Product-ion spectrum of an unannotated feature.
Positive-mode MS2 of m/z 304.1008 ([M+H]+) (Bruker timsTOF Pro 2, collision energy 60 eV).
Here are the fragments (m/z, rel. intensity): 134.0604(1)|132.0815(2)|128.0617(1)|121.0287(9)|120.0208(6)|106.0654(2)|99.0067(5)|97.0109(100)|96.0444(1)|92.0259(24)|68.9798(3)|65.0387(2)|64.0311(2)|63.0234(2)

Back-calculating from [M+H]+, 304.1008 - 1.0073 yields a neutral mass of 303.0935 Da.
Accurate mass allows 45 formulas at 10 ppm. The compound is C16H17NO3S (+2.0 ppm, 9 rings plus double bonds).
What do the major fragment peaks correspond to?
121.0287 C7H5O2+, loss of C9H13NOS
120.0208 C7H4O2+, loss of C9H14NOS
97.0109 C5H5S+, loss of C11H13NO3
92.0259 C6H4O+, loss of C10H14NO2S
These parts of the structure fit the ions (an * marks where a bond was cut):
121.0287 *Oc1cccc(C(*)=O)c1
120.0208 *Oc1cccc(C(*)=O)c1
97.0109 *Cc1cccs1
92.0259 *Oc1cccc(*)c1
Compound: O=C(c1cccc(OCc2cccs2)c1)N1CCC(O)C1; Formula: C16H17NO3S
